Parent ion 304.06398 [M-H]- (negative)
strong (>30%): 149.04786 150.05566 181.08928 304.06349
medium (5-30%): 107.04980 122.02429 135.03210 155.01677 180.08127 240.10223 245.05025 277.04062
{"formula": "C15H15NO4S", "rdbe": "9", "smiles": "COC(=O)c1cccc(NS(=O)(=O)c2ccc(C)cc2)c1", "name": "MSAB", "instrument": "Orbitrap ID-X", "collision_energy": "NCE 45"}
